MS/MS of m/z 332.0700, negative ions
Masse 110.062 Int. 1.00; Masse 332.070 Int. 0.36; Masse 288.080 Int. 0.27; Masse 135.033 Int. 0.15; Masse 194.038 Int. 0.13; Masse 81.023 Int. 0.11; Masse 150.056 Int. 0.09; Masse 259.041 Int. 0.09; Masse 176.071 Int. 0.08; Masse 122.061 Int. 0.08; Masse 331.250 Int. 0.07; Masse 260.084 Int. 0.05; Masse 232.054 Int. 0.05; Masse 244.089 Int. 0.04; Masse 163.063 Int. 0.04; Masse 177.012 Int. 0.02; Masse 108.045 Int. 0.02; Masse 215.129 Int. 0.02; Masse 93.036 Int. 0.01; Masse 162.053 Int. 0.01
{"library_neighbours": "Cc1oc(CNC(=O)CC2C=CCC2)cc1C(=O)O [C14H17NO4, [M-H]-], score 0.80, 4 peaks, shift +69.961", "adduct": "[M-H]-", "formula": "C17H16ClNO4", "name": "5-({[2-(3-chlorophenyl)cyclopropyl]formamido}methyl)-2-methylfuran-3-carboxylic acid", "smiles": "Cc1oc(CNC(=O)C2CC2c2cccc(Cl)c2)cc1C(=O)O", "instrument": "Bruker timsTOF Pro 2", "collision_energy": "20/40/60 eV combined", "ccs": "184.6"}
